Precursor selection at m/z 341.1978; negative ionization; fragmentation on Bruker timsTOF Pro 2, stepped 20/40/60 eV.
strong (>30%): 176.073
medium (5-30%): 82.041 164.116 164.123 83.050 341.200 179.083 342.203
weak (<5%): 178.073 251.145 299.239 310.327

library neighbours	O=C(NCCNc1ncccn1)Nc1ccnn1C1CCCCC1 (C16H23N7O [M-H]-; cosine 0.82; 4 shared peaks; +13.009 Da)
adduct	[M-H]-
formula	C19H26N4O2
smiles	c1cccc(CC(CO)NC(=O)Nc2ccnn2C2CCCCC2)c1
